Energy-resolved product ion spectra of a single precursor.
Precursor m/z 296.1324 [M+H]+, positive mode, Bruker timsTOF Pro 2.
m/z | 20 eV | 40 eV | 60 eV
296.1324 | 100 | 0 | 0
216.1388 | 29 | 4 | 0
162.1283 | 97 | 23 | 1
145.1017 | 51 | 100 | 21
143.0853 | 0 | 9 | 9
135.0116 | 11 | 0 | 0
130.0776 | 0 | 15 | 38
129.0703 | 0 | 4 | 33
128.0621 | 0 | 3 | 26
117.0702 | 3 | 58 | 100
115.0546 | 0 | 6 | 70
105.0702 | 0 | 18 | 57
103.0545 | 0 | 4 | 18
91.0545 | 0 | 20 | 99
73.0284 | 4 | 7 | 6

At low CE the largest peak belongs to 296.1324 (C15H22NO3S+); by high CE, 117.0702 (C9H9+) is largest.
Formula: C15H21NO3S
Elucidated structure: CCC1c2ccccc2CCN1C(=O)CCS(C)(=O)=O
